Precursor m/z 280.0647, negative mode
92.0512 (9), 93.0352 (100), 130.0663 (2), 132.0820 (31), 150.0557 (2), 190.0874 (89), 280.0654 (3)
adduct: [M-H]-
formula: C13H15NO4S
fragments: 190.0874 C11H12NO2-; 132.0820 C9H10N-; 93.0352 C6H5O-
smiles: O=C(COc1ccccc1)NC1(C(=O)O)CCSC1
instrument: Bruker timsTOF Pro 2
collision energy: stepped 20/40/60 eV
ccs: 166.2
